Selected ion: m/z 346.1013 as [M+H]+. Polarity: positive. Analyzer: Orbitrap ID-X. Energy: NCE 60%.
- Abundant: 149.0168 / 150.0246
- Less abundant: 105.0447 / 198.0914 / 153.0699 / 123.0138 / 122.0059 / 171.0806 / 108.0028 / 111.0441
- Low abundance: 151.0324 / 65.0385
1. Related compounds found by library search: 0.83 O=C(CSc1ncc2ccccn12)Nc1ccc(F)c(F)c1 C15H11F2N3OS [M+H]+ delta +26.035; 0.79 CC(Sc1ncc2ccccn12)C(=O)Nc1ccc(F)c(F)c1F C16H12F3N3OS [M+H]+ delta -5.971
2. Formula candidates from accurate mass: C20H15N3OS (+1.3 ppm), C13H25Cl2NO3S (+2.3 ppm), C10H18F6NO3P (+3.4 ppm), C12H19F4N3S2 (-4.7 ppm), C11H22Cl2FN5S (-4.9 ppm); 45 CHNOPSFCl formulas within 5 ppm
3. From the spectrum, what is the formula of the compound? C20H15N3OS
4. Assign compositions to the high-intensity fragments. 198.0914 C13H12NO+; 171.0806 C12H11O+; 153.0699 C12H9+; 151.0324 C7H7N2S+; 150.0246 C7H6N2S+; 149.0168 C7H5N2S+; 105.0447 C6H5N2+; 65.0385 C5H5+
5. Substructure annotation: benzene ring, thiazole
6. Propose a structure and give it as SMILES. C(=NNc1nc2ccccc2s1)c1cccc(Oc2ccccc2)c1
